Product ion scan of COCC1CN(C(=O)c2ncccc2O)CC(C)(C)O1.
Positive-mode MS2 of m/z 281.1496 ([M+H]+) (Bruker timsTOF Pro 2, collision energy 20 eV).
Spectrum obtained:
abundant (above 30% of base peak) | 160.134 [C8H18NO2+]; 209.093 [C10H13N2O3+]; 281.151 [C14H21N2O4+]
less abundant (5-30%) | 71.050 [C4H7O+]; 84.082 [C5H10N+]; 110.097 [C7H12N+]; 142.123 [C8H16NO+]; 151.051 [C7H7N2O2+]; 177.067 [C9H9N2O2+]; 249.124 [C13H17N2O3+]; 263.140 [C14H19N2O3+]
low abundance (below 5%) | 122.024 [C6H4NO2+]
